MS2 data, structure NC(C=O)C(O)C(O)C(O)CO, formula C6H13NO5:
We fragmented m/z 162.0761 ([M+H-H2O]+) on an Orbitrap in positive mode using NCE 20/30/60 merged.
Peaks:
42.0338[8%] [C2H4N+]
43.0178[6%] [C2H3O+]
44.0494[48%] [C2H6N+]
56.0494[17%] [C3H6N+]
60.0442[45%] [C2H6NO+]
69.0333[11%] [C4H5O+]
72.0442[100%] [C3H6NO+]
81.0168[9%]
84.0442[39%] [C4H6NO+]
85.0282[24%] [C4H5O2+]
96.0442[7%] [C5H6NO+]
98.0599[9%] [C5H8NO+]
126.0549[8%] [C6H8NO2+]
144.0656[11%] [C6H10NO3+]
162.0763[27%] [C6H12NO4+]
